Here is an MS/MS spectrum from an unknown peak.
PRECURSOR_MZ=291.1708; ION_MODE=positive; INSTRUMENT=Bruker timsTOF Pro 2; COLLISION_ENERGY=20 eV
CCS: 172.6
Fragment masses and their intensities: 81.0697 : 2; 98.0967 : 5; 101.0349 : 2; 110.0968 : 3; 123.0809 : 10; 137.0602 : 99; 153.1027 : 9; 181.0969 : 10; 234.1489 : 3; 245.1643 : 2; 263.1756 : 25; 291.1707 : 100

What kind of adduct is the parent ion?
[M+H]+
Neutral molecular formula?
C16H22N2O3
Annotated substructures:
amide; lactam; piperazine; furan
Structure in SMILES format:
CCc1oc(C(=O)N2CC(=O)NC3CCCCC32)cc1C
